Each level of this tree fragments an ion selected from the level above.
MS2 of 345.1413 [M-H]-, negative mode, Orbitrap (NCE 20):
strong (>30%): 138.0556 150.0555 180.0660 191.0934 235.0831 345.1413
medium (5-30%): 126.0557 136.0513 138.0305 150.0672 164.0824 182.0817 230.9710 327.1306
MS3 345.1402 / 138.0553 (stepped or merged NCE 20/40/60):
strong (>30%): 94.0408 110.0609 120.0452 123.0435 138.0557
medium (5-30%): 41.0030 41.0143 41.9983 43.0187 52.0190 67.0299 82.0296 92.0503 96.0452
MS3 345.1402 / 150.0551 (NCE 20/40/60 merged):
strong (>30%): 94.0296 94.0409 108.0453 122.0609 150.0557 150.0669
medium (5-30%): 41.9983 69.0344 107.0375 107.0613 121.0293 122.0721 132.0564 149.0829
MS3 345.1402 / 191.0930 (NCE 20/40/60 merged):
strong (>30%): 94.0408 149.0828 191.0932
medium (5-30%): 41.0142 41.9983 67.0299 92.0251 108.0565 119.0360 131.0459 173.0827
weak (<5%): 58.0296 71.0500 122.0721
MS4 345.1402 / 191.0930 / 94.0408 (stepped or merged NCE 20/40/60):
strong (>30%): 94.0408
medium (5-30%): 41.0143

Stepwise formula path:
C13H21N4O7-, minus C6H13N3O5 gives C7H8NO2-
C13H21N4O7-, minus C5H13N3O5 gives C8H8NO2-
C13H21N4O7-, minus C5H6N4O2 gives C8H15O5-
Formula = C13H22N4O7
Name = Laninamivir
Smiles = COC(C(O)CO)C1OC(C(=O)O)=CC(N=C(N)N)C1NC(C)=O
